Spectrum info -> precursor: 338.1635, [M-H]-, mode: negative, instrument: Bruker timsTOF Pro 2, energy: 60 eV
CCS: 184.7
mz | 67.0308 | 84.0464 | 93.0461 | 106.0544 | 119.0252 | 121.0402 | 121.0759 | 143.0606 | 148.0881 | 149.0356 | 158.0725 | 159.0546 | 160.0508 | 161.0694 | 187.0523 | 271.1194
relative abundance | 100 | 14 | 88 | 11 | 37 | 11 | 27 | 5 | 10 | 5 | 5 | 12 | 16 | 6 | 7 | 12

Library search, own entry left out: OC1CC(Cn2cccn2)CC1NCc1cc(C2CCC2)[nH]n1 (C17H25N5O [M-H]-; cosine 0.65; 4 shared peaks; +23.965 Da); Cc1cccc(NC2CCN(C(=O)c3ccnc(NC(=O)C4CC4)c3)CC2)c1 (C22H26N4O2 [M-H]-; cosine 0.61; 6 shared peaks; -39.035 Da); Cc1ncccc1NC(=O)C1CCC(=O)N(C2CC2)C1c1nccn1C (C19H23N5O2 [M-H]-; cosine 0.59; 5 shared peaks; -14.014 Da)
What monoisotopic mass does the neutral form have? 339.1695
Formulas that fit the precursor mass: C12H27Cl2N7 (+0.8 ppm), C10H23ClFN9O (+2.8 ppm), C12H23F2N5O4 (-3.0 ppm), C18H21N5O2 (+3.7 ppm), C14H26FNO7 (+4.3 ppm); 31 CHNOPSFCl formulas within 10 ppm
Best-fit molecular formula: C18H21N5O2
Which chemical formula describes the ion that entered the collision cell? C18H20N5O2-
Label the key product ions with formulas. 119.0252 C6H3N2O-, 93.0461 C5H5N2-, 67.0308 C3H3N2-
Structure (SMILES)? O=C(Nc1cc(C(=O)N2CCC(n3ccnc3)CC2)ccn1)C1CC1
